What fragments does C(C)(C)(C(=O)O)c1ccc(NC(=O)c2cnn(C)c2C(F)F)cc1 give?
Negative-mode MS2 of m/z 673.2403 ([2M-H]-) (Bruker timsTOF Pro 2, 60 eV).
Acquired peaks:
{Masse 144.081 Int. 5 / Masse 171.092 Int. 12 / Masse 197.108 Int. 12 / Masse 222.104 Int. 11 / Masse 224.119 Int. 24 / Masse 252.114 Int. 94 / Masse 272.120 Int. 41 / Masse 292.127 Int. 100}
